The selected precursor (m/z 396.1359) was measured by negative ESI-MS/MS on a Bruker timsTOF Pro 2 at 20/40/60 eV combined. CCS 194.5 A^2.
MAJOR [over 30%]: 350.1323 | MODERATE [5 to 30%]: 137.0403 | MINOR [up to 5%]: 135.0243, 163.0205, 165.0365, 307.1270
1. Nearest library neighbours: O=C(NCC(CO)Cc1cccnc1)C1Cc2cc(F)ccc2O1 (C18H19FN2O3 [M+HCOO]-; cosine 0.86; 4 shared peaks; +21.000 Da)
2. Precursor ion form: [M+HCOO]-
3. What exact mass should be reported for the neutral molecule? 351.1383
4. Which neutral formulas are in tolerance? C17H22ClF4N (0.0 ppm), C20H18FN3O2 (-1.7 ppm), C14H23ClF5NO (-3.2 ppm), C11H25F3N3O2PS (+5.6 ppm), C14H26Cl2F3NO (+9.5 ppm); 63 CHNOPSFCl formulas within 10 ppm
5. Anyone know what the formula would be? C20H18FN3O2
6. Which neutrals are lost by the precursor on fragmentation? CH2O2 (formic acid from the adduct) to 350.1323
7. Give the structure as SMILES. O=C(NCc1cccc(Cn2cccn2)c1)C1Cc2cc(F)ccc2O1
